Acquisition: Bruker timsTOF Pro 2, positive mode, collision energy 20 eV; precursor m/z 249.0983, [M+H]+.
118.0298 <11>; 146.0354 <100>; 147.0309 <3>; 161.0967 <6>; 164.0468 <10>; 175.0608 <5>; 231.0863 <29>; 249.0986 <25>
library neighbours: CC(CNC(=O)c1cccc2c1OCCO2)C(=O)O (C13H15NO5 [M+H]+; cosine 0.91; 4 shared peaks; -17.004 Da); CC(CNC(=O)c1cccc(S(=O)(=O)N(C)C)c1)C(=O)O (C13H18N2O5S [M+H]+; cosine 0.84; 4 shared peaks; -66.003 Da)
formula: C11H12N4O3
fragments: 231.0863 C11H11N4O2+; 175.0608 C8H7N4O+; 146.0354 C7H4N3O+
smiles: O=C(NCC(C)C(=O)O)c1ccc2[nH]nnc2c1
name: 3-[(1H-1,2,3-benzotriazol-5-yl)formamido]-2-methylpropanoic acid
